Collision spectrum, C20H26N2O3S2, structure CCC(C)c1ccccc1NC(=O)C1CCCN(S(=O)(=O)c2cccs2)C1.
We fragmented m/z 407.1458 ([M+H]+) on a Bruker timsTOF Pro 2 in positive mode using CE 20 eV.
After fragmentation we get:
150.129, 215 C10H16N+; 175.984, 41 C5H6NO2S2+; 230.031, 683 C9H12NO2S2+; 232.028, 71; 258.026, 1000 C10H12NO3S2+; 260.023, 114; 323.143, 36 C16H23N2O3S+; 351.084, 167 C16H19N2O3S2+; 353.081, 29; 389.136, 36 C20H25N2O2S2+; 407.147, 897 C20H27N2O3S2+
Ion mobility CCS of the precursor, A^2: 189.3
